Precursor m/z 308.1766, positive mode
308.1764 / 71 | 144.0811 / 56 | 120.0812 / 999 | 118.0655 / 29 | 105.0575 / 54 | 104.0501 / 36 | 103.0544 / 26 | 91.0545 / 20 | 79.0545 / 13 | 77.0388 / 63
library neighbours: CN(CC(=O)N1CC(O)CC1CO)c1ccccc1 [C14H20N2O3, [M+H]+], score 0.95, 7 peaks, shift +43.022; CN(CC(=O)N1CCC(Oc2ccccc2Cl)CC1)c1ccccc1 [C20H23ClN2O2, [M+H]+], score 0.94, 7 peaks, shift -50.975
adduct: [M+H]+
candidate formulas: C19H21N3O (+2.8 ppm), C18H26ClNO (-3.2 ppm), C16H25N3OS (-8.2 ppm), C13H26ClN3O3 (+9.9 ppm); 16 CHNOPSFCl formulas within 10 ppm
formula: C19H21N3O
rdbe: 11
smiles: CN(CC(=O)NCCc1c[nH]c2ccccc12)c1ccccc1
instrument: Bruker timsTOF Pro 2
collision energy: 20/40/60 eV combined
ccs: 171.7
